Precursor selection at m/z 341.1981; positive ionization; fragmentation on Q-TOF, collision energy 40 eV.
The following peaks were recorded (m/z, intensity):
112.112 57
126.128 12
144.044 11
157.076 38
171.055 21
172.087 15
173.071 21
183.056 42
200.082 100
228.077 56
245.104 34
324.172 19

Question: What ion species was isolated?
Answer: [M+H]+
Question: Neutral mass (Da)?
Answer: 340.1899
Question: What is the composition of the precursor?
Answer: C19H25N4O2+
Question: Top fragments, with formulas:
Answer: 228.077 C12H10N3O2+, 200.082 C11H10N3O+, 112.112 C7H14N+
Question: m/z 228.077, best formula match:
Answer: C12H10N3O2+
Question: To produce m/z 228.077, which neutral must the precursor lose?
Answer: C7H15N
Question: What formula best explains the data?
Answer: C19H24N4O2
Question: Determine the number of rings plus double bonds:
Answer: 10
Question: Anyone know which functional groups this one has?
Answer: amide; benzene ring; piperidine; pyrazole
Question: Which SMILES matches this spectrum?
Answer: CC1CCCC(C)N1C(=O)Cn1cc(C(N)=O)c(-c2ccccc2)n1
